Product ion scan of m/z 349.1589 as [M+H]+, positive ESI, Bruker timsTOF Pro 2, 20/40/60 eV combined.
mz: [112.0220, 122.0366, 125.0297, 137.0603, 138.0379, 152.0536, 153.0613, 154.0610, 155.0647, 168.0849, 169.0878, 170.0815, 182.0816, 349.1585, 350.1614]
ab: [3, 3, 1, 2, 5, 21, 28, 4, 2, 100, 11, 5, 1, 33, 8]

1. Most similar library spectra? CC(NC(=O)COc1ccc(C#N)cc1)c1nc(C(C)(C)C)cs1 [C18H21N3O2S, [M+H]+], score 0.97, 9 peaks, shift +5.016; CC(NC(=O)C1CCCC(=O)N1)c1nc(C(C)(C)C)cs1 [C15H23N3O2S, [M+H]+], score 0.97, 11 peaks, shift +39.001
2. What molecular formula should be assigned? C18H24N2O3S
3. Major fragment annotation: 168.0849 C9H14NS+; 153.0613 C8H11NS+; 152.0536 C8H10NS+
4. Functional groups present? amide, methoxy, benzene ring, thiazole
5. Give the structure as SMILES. COc1ccccc1OCC(=O)NC(C)c1nc(C(C)(C)C)cs1
